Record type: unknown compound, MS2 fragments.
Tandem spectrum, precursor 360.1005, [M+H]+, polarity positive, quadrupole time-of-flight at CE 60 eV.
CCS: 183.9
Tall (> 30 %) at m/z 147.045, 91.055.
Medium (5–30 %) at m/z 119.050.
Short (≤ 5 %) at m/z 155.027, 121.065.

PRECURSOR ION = C19H19ClNO4+
DIAGNOSTIC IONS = 91.055 = benzyl/tropylium
FORMULA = C19H18ClNO4
RDBE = 11
GROUPS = ester; amide; methoxy; benzene ring; aryl chloride
SMILES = COC(=O)CC(NC(=O)c1ccc2c(c1)CCO2)c1ccccc1Cl
